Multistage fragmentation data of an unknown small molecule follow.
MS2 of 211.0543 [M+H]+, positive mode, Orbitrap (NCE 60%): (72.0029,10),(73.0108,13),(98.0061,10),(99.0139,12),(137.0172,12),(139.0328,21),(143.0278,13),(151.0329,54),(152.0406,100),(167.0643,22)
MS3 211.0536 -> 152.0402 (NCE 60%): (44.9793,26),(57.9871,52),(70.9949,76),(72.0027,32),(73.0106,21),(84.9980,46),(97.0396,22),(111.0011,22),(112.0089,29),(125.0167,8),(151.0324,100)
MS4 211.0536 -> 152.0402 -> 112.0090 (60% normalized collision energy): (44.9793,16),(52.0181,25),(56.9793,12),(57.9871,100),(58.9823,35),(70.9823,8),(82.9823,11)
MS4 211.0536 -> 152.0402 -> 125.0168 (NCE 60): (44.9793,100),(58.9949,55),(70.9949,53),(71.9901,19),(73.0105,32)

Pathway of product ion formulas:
C9H11N2O2S+ -(C2H3O2)-> C7H8N2S+ -(C3H4)-> C4H4N2S+
C9H11N2O2S+ -(C2H3O2)-> C7H8N2S+ -(C2H3)-> C5H5N2S+
Composition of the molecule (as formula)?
C9H10N2O2S
Please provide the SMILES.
CCc1nc2sc(C)cn2c1C(=O)O
